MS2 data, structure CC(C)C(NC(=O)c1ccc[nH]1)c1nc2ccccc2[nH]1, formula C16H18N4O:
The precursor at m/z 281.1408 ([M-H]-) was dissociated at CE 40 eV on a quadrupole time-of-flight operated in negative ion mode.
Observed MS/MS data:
- high: 188.119
- mid: 109.040; 117.046; 171.093
